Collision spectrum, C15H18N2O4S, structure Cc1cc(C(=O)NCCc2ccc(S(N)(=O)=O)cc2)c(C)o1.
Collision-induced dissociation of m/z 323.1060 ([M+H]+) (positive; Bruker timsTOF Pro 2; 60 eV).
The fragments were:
S, 30-100%	77.0387	91.0543	103.0543	123.0441
M, 5-30%	79.0541	81.0338	94.0419	95.0490	104.0619	105.0698	107.0484	120.0814	128.0624	141.0711
W, 0-5%	93.0702	94.0644	102.0468	119.0496	122.0375	153.0700
CCS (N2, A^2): 169.9
